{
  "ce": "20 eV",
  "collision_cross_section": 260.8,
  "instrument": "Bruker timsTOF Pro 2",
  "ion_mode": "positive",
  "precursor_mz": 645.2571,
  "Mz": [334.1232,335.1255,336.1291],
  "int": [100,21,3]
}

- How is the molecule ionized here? [2M+Na]+
- Which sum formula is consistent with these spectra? C16H19F2NO3
- Anyone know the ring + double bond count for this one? 7
